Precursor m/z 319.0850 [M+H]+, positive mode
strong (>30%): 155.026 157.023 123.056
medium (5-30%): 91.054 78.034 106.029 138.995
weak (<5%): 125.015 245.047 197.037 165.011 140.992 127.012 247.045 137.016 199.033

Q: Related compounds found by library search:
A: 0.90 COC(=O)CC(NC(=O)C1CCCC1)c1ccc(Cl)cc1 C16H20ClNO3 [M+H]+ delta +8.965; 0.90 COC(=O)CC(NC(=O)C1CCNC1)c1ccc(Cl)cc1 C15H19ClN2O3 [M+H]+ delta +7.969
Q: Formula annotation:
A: C16H15ClN2O3
Q: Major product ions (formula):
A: 245.047 C13H10ClN2O+; 197.037 C10H10ClO2+; 155.026 C8H8ClO+; 125.015 C7H6Cl+; 123.056 C6H7N2O+; 106.029 C6H4NO+; 91.054 C7H7+; 78.034 C5H4N+
Q: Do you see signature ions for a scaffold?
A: 125.015 = chlorobenzyl, 91.054 = benzyl/tropylium
Q: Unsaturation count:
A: 10
Q: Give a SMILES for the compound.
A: COC(=O)CC(NC(=O)c1ccccn1)c1ccc(Cl)cc1
Q: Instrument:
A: Bruker timsTOF Pro 2
Q: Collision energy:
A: stepped 20/40/60 eV
Q: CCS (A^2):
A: 176.0
